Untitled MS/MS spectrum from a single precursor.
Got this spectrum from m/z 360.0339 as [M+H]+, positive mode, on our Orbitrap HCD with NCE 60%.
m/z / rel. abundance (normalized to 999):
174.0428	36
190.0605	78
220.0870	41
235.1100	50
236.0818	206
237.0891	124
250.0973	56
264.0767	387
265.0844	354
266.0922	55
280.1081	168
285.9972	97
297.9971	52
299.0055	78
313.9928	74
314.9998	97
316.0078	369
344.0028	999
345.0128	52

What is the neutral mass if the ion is [M+H]+? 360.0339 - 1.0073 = 359.0266 Da.
Allowing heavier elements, C16H14BrN3O2 fits at -0.9 ppm (RDBE 11).
With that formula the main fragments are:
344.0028 C15H11BrN3O2+, loss of CH4
316.0078 C14H11BrN3O+, loss of C2H4O
313.9928 C14H9BrN3O+, loss of C2H6O
285.9972 C13H9BrN3+, loss of C3H6O2
280.1081 C16H14N3O2+, loss of hydrogen bromide (BrH)
265.0844 C15H11N3O2+, loss of CH4Br
264.0767 C15H10N3O2+, loss of CH5Br
236.0818 C14H10N3O+, loss of C2H5BrO
190.0605 C9H8N3O2+, loss of C7H7Br
Pretty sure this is COc1cc2ncnc(Nc3cccc(Br)c3)c2cc1OC - formula checks out as C16H14BrN3O2.
